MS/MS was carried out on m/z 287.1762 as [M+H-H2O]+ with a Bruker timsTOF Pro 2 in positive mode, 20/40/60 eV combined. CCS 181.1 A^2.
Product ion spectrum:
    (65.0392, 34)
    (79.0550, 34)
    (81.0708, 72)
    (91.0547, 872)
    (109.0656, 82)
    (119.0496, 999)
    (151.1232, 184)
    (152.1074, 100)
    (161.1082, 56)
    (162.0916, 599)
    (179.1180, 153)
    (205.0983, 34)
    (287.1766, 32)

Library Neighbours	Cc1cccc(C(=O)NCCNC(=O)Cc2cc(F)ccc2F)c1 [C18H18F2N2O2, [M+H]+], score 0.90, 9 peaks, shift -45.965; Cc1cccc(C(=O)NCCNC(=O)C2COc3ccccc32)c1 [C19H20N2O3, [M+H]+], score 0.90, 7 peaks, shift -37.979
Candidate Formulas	C10H24N8OS (+0.4 ppm), C17H24N2O3 (+2.6 ppm), C12H25ClN6O (+5.4 ppm), C17H24F4 (-6.3 ppm), C12H24F4N2O2 (+6.9 ppm); 15 CHNOPSFCl formulas within 10 ppm
Formula	C17H24N2O3
Smiles	Cc1cccc(C(=O)NCCNC(=O)CC2(O)CCCC2)c1
